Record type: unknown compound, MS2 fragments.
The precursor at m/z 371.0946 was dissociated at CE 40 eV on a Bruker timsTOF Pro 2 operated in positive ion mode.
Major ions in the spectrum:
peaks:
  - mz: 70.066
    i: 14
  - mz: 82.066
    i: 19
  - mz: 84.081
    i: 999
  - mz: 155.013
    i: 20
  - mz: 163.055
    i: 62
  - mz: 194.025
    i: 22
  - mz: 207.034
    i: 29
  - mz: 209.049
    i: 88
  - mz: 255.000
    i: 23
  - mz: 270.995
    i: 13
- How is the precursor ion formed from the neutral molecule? [M+H]+
- Anyone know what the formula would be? C15H19ClN4O3S
- Compound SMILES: COc1ccc(Cl)cc1-n1cc(S(=O)(=O)NC2CCCNC2)cn1
